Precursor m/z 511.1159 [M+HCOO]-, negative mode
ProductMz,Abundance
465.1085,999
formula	C22H21F3N2O4S
precursor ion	C23H22F3N2O6S-
groups	amide; sulfone; alcohol; benzene ring; trifluoromethyl
smiles	Cc1c(C(=O)Nc2ccc(S(C)(=O)=O)cc2)cn(CCO)c1-c1ccccc1C(F)(F)F
name	Esaxerenone
instrument	Orbitrap ID-X
collision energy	20% (normalized)
